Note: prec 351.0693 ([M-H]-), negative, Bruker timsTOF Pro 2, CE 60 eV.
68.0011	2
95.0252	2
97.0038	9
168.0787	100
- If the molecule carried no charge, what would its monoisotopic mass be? 352.0761
- Formulas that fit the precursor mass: C15H17ClN4O2S (+1.4 ppm), C13H8N10O3 (-4.3 ppm), C15H14ClFN4O3 (+7.8 ppm), C18H13FN4OS (-8.0 ppm); 130 CHNOPSFCl formulas within 10 ppm
- Which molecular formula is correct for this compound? C15H17ClN4O2S
- Which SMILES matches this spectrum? CN1CCOC(C(=O)Nc2nnc(Cc3ccc(Cl)cc3)s2)C1
